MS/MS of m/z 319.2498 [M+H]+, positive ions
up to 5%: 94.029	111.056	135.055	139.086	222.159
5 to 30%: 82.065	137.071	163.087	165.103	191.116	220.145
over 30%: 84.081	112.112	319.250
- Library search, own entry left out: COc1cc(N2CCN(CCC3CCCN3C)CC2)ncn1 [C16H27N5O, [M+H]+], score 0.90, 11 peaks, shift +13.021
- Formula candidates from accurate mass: C18H30N4O (+1.8 ppm), C15H31FN4O2 (-1.8 ppm), C17H34O5 (+6.0 ppm), C11H27FN10 (+6.6 ppm); 8 CHNOPSFCl formulas within 10 ppm
- Composition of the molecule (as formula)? C18H30N4O
- Key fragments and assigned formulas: 220.145 C12H18N3O+, 165.103 C9H13N2O+, 163.087 C9H11N2O+, 137.071 C7H9N2O+, 112.112 C7H14N+, 94.029 C5H4NO+, 84.081 C5H10N+, 82.065 C5H8N+
- Enter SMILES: CCOc1cccc(N2CCN(CCC3CCCN3C)CC2)n1
- Instrument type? Bruker timsTOF Pro 2
- Which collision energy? stepped 20/40/60 eV
- Collision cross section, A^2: 179.8
